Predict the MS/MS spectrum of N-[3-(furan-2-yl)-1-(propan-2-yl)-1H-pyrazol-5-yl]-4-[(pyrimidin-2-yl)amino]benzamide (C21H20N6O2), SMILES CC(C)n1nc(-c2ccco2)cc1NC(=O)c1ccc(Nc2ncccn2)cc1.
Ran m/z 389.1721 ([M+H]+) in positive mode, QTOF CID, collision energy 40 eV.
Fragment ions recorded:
strong (>30%): 198.067 [C11H8N3O+]
medium (5-30%): 170.072 [C10H8N3+] 172.088 [C10H10N3+] 329.115 [C18H13N6O+]
weak (<5%): 176.046 [C8H6N3O2+]
Ion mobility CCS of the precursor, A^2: 204.7
